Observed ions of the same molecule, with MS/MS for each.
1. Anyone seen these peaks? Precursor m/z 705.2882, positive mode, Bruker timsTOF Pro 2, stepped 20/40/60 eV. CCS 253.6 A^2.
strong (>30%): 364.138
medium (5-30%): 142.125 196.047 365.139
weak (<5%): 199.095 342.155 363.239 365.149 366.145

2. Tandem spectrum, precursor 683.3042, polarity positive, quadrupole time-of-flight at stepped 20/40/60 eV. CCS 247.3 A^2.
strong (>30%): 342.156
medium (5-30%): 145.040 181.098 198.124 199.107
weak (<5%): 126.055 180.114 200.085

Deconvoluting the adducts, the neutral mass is 341.1495 from 705.2882 as [2M+Na]+, 341.1485 from 683.3042 as [2M+H]+.
{"formula": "C17H19N5O3", "fragments": "from the [2M+Na]+ precursor, 364.138 C17H19N5NaO3+", "smiles": "CNC(=O)C1CC(=O)N(C2CN(C(=O)c3c[nH]c4cccnc34)C2)C1"}
